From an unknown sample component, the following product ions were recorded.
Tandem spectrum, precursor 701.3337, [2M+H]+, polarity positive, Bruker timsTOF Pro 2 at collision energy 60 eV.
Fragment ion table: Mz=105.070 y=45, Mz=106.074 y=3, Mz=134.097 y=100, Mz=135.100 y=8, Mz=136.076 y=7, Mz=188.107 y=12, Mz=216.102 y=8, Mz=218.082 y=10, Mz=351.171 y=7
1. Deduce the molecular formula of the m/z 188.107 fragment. C12H14NO+
2. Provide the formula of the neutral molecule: C21H22N2O3
3. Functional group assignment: amide; lactam; benzene ring
4. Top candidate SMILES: O=C1CC(C(=O)N2CCOc3ccccc32)CN1CCc1ccccc1
